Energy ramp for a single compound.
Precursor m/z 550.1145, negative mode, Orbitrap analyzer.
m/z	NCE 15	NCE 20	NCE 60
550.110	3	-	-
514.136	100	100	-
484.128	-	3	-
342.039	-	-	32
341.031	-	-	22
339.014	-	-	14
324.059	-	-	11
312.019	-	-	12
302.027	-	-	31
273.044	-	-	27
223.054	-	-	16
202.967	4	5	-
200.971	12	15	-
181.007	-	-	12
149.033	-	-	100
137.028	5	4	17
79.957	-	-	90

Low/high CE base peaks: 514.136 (C21H23F3N5O5S-) / 149.033 (C5H4F3N2-).
1. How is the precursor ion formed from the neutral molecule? [M+Cl]-
2. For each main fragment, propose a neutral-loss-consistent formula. 514.136 C21H23F3N5O5S-, 149.033 C5H4F3N2-, 79.957 O3S-
3. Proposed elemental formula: C21H24F3N5O5S
4. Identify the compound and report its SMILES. Cc1[nH]nc(C(F)(F)F)c1Cc1sc2c(c1C(=O)N1CC(C)(O)CO1)c(=O)n(C)c(=O)n2C(C)C
